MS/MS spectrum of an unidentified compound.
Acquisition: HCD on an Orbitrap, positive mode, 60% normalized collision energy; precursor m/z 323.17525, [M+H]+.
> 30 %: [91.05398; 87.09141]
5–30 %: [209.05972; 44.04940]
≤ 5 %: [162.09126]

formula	C20H22N2O2
rdbe	11
groups	amide; benzene ring; piperazine
smiles	O=C(Cc1ccccc1)N1CCN(C(=O)Cc2ccccc2)CC1
name	1,4-bis(phenylacetyl)piperazine
